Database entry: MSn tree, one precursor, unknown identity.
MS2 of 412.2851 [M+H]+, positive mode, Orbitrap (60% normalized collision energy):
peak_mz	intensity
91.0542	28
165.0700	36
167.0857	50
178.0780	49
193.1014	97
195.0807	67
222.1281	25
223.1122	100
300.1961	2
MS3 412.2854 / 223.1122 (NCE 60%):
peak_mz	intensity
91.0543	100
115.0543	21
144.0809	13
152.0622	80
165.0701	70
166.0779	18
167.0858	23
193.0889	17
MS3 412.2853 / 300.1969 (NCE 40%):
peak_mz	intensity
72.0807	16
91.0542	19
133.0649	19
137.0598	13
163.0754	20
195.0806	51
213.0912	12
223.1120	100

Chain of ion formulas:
C26H38NO3+, minus C10H23NO2 gives C16H15O+
C26H38NO3+, minus C7H12O gives C19H26NO2+
Formula: C26H37NO3
Class: Benzenoids > Benzene and substituted derivatives > Diphenylmethanes
Smiles: CC(C)C(=O)Oc1ccc(CO)cc1C(CCN(C(C)C)C(C)C)c1ccccc1
Name: Fesoterodine
